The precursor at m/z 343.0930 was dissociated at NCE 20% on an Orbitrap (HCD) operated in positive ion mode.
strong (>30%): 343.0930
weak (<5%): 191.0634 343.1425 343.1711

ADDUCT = [M+H]+
CANDIDATE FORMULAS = C18H18N2OS2 (-1.0 ppm), C13H21F2O4PS (-2.6 ppm), C26H11F (+3.6 ppm); 49 CHNOPSFCl formulas within 5 ppm
FORMULA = C18H18N2OS2
PRECURSOR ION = C18H19N2OS2+
SMILES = Cc1ccsc1CCC(=O)NCc1ccnc(-c2ccsc2)c1
